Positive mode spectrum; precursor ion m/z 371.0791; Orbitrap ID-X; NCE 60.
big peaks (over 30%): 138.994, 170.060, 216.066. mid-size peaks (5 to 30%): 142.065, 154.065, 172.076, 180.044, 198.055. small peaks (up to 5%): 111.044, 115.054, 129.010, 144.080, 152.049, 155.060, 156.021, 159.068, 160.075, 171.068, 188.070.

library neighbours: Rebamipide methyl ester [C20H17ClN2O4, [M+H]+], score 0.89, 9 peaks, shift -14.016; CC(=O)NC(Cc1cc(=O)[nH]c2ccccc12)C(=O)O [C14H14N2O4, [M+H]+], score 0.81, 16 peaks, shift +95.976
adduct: [M+H]+
candidate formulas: C11H16ClF5N2O4 (-0.1 ppm), C19H15ClN2O4 (-0.6 ppm), C14H12F2N4O6 (-1.8 ppm), C11H12FN8O4P (+4.1 ppm); 80 CHNOPSFCl formulas within 5 ppm
formula: C19H15ClN2O4
smiles: O=C(NC(Cc1cc(=O)[nH]c2ccccc12)C(=O)O)c1ccccc1Cl
